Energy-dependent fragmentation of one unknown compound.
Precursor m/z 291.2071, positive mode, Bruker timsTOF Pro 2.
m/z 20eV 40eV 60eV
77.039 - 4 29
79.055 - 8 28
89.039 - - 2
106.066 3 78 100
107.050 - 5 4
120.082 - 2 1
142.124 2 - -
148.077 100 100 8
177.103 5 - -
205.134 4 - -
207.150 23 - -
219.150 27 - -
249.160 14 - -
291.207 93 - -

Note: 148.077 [C9H10NO+] is the top peak at low CE, replaced by 106.066 [C7H8N+] once the energy is high.
ADDUCT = [M+H]+
FRAGMENTS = 249.160 C14H21N2O2+; 219.150 C13H19N2O+; 207.150 C12H19N2O+; 148.077 C9H10NO+; 106.066 C7H8N+; 79.055 C6H7+; 77.039 C6H5+
FORMULA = C17H26N2O2
SMILES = c1c(CN(C(C)C)C2CCOCC2)cccc1NC(C)=O
